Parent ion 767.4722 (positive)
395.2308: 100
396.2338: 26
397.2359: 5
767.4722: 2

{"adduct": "[2M+Na]+", "formula": "C22H32N2O3", "fragments": "395.2308 C22H32N2NaO3+", "rdbe": "8", "instrument": "Bruker timsTOF Pro 2", "collision_energy": "20/40/60 eV combined", "ccs": "274.3"}
